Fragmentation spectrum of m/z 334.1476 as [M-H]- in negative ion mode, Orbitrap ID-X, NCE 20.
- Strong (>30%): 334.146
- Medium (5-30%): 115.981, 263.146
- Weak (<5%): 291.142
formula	C18H25NO3S
fragments	263.146 C16H23OS-; 115.981 C3H2NO2S-
class	Benzene and substituted derivatives / Phenylpropanes
smiles	CC(C)(C)c1cc(CC2SC(=O)NC2=O)cc(C(C)(C)C)c1O
